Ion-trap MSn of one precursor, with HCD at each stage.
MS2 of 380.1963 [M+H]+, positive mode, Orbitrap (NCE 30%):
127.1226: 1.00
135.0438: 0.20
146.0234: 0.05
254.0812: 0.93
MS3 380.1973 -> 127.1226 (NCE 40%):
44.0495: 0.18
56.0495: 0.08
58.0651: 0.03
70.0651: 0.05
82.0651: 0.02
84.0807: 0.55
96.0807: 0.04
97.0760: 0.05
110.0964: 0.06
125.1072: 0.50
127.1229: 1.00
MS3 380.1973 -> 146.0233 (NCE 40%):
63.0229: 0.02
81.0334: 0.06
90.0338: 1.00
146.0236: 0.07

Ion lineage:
C22H26N3O3+ -(C15H11NO3)-> C7H15N2+
C22H26N3O3+ -(C14H22N2O)-> C8H4NO2+
Question: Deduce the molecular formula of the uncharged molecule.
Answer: C22H25N3O3
Question: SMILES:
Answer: COc1ccc(C(=O)Nc2ccccc2C(=O)N2CCN3CCCC3C2)cc1
